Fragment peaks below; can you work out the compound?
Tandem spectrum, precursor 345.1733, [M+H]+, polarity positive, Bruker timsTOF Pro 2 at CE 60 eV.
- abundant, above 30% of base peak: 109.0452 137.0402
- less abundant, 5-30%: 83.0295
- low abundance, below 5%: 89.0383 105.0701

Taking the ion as [M+H]+, the neutral mass is 345.1733 - 1.0073 = 344.1660 Da.
52 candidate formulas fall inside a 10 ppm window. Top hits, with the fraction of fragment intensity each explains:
C15H22F2N4O3 +0.1 ppm, 100%
C18H21FN4O2 +3.4 ppm, 100%
C18H29FOS2 +4.8 ppm, 100%
C17H25FO6 +7.3 ppm, 100%
Explained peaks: C18H21FN4O2 ties C17H25FO6. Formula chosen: C18H21FN4O2 (+3.4 ppm, RDBE 10).
Taking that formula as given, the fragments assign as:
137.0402 C8H6FO+, loss of C10H16N4O
109.0452 C7H6F+, loss of C11H16N4O2; fluorobenzyl
With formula C18H21FN4O2, the structure that explains the spectrum is Cc1ccc(F)cc1C(=O)N1CCN(Cc2noc(C3CC3)n2)CC1.
Similar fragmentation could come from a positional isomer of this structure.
